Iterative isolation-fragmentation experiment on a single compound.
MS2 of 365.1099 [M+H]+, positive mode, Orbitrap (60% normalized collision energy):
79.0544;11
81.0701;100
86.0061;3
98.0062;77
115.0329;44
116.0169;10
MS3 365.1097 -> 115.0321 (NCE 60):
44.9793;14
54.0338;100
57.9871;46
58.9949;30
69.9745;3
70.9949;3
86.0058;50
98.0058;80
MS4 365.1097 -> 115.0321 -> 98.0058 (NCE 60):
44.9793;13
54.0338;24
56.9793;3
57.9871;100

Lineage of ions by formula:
C16H21N4O2S2+ -(C12H14N2O2S)-> C4H7N2S+ -(H3N)-> C4H4NS+
Question: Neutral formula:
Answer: C16H20N4O2S2
Question: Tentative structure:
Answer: s1ccnc1CNC(=O)C1CCC(C(=O)NCc2nccs2)CC1
